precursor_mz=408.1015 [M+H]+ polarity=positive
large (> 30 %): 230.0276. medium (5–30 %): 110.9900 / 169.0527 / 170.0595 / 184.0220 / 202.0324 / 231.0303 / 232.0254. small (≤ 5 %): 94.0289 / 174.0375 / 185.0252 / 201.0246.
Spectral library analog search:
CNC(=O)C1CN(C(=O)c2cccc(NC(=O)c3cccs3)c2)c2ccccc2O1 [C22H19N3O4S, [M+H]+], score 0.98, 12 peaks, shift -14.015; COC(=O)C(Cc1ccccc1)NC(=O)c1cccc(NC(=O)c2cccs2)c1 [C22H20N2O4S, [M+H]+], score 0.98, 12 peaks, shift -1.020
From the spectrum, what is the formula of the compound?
C21H17N3O4S
Which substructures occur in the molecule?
amide; benzene ring; thiophene
Structure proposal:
NC(=O)C1CN(C(=O)c2cccc(NC(=O)c3cccs3)c2)c2ccccc2O1
Which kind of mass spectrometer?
Bruker timsTOF Pro 2
CE:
40 eV
CCS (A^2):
192.4
